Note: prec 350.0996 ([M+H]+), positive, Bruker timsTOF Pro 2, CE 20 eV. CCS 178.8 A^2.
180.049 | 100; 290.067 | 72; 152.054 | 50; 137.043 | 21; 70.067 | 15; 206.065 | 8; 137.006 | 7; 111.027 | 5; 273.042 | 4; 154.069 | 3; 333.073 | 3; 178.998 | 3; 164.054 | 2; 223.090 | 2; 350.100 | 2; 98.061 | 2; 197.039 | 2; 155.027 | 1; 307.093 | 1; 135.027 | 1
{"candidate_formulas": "C12H16FN3O8 (+0.5 ppm), C16H19N3O2S2 (+1.3 ppm), C11H20ClN7S2 (+3.8 ppm), C21H16FNOS (-3.8 ppm); 95 CHNOPSFCl formulas within 10 ppm", "formula": "C16H19N3O2S2", "precursor_ion": "C16H20N3O2S2+", "diagnostic_ions": "70.067 = pyrrolinium (proline/pyrrolidine immonium)", "groups": "amide; urea; pyrrolidine; thiophene", "smiles": "NC(=O)NC(CC(=O)N1CCCC1c1cccs1)c1cccs1"}
